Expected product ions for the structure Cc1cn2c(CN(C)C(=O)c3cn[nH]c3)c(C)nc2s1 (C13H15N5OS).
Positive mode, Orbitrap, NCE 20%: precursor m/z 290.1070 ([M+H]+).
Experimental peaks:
139.0552 2
153.0481 4 C7H9N2S+
165.0481 25 C8H9N2S+
233.0478 8
247.0634 2
290.1072 100 C13H16N5OS+
